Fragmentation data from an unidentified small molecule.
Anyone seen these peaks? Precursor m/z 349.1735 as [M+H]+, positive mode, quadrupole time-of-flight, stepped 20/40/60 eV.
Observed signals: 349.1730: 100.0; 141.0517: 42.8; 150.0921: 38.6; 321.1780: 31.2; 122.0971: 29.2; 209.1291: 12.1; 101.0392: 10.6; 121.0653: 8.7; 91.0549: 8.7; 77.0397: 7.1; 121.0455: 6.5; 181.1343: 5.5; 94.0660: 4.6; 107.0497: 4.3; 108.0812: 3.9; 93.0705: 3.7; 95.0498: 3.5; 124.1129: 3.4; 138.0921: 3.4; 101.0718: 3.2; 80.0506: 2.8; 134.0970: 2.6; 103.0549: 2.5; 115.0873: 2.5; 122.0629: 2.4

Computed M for [M+H]+: 349.1735 - 1.0073 = 348.1662
Accurate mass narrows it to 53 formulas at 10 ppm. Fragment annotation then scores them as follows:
C14H28N4O2S2 +2.5 ppm, 92%
C19H22F2N2O2 +3.7 ppm, 99%
C13H24N4O7 +5.0 ppm, 91%
C18H24N2O5 -6.6 ppm, 84%
C16H29ClN2O2S +6.9 ppm, 91%
The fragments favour C19H22F2N2O2 (+3.7 ppm; RDBE 9).
Diagnostic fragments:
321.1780 C18H23F2N2O+, loss of carbon monoxide (CO)
209.1291 C11H17N2O2+, loss of C8H6F2
141.0517 C8H7F2+, loss of C11H16N2O2
121.0653 C8H9O+, loss of C11H14F2N2O
107.0497 C7H7O+, loss of C12H16F2N2O
Product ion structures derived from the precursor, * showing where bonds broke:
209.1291 *N(C)C(=O)CN1CCCc2occc2C1
141.0517 *C(C)c1ccc(F)c(F)c1
121.0653 *CCCc1occc1C*
What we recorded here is N-[1-(3,4-difluorophenyl)ethyl]-2-{4H,5H,6H,7H,8H-furo[3,2-c]azepin-5-yl}-N-methylacetamide, with formula C19H22F2N2O2 and SMILES C1Cc2occc2CN(CC(=O)N(C)C(C)c2ccc(F)c(F)c2)C1.
